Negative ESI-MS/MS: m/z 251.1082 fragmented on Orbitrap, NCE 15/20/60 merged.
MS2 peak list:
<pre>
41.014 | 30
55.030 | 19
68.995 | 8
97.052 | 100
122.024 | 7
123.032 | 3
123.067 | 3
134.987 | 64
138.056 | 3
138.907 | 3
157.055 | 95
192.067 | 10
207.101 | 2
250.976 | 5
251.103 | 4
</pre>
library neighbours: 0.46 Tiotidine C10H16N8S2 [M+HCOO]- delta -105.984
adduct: [M-H]-
candidate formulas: C10H16N6S (-0.9 ppm), C8H18FN4O2P (+1.3 ppm), C14H17FO3 (-2.8 ppm), C9H20N2O4S (+4.4 ppm); 9 CHNOPSFCl formulas within 5 ppm
formula: C10H16N6S
groups: nitrile; guanidine; thioether; imidazole
smiles: CN=C(NC#N)NCCSCc1nc[nH]c1C
name: cimetidine
